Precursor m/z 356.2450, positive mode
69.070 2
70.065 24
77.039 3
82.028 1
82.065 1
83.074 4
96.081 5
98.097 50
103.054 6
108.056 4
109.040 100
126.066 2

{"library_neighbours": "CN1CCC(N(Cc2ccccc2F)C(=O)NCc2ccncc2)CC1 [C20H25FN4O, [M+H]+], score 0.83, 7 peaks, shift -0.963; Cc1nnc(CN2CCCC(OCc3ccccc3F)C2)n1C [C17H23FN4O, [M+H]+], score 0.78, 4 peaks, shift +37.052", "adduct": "[M+H]+", "candidate_formulas": "C20H29N5O (+1.4 ppm), C17H30FN5O2 (-1.8 ppm), C14H31F2N5O3 (-5.0 ppm), C17H33N5OS (-8.0 ppm); 19 CHNOPSFCl formulas within 10 ppm", "formula": "C20H29N5O", "fragments": "109.040 C5H5N2O+, 103.054 C8H7+, 98.097 C6H12N+, 96.081 C6H10N+, 70.065 C4H8N+", "smiles": "CN1CCC(N(C)CC(NC(=O)c2cnn(C)c2)c2ccccc2)CC1", "instrument": "Bruker timsTOF Pro 2", "collision_energy": "60 eV", "ccs": "194.1"}
